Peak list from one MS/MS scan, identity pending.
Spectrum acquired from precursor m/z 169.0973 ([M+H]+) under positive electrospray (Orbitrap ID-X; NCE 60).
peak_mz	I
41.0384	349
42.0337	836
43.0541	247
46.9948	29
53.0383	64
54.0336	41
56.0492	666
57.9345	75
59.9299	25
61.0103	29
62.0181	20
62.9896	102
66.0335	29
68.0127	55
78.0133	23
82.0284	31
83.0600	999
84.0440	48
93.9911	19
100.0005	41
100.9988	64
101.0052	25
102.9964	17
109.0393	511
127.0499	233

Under [M+H]+, neutral M equals 169.0973 - 1.0073 = 168.0900 Da.
Only C8H12N2O2 is consistent with the accurate mass at 5 ppm (+0.9 ppm, RDBE 4).
Here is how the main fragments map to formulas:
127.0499 C5H7N2O2+, loss of propene (C3H6)
109.0393 C5H5N2O+, loss of C3H8O
83.0600 C4H7N2+, loss of C4H6O2
43.0541 C3H7+, loss of C5H6N2O2
41.0384 C3H5+, loss of C5H8N2O2
Pieces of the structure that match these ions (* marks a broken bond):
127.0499 *n1cc(C(=O)O)c(C)n1
109.0393 *C(=O)c1cn(*)nc1C
83.0600 *c1cn(*)nc1C
Structure: Cc1nn(C(C)C)cc1C(=O)O (C8H12N2O2).
